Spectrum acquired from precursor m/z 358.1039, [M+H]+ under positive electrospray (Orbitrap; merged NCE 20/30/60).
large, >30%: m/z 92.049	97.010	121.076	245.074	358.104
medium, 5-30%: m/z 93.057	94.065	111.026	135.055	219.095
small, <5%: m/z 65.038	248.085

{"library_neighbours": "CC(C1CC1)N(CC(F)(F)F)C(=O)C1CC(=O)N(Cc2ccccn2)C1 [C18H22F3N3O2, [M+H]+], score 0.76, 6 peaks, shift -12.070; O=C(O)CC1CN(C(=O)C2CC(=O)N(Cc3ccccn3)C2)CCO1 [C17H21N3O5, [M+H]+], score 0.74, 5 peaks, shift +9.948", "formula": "C18H19N3OS2", "fragments": "245.074 C13H13N2OS+; 135.055 C7H7N2O+; 121.076 C7H9N2+; 111.026 C6H7S+; 97.010 C5H5S+; 94.065 C6H8N+; 93.057 C6H7N+; 92.049 C6H6N+", "smiles": "O=C(NCc1cccs1)N(CCc1cccs1)Cc1cccnc1"}
